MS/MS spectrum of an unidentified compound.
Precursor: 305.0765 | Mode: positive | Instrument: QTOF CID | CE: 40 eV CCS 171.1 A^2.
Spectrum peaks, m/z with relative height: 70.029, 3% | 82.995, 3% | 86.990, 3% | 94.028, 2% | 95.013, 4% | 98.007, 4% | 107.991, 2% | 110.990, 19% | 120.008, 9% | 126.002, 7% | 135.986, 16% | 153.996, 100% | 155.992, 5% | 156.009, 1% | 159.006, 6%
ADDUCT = [M+H]+
NEUTRAL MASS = 304.0682
FRAGMENTS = 153.996 C6H4NO2S+, 82.995 C4H3S+
FORMULA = C15H13FN2O2S
RDBE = 10
SMILES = NC(=O)c1csc(C(=O)NC2(c3cccc(F)c3)CC2)c1
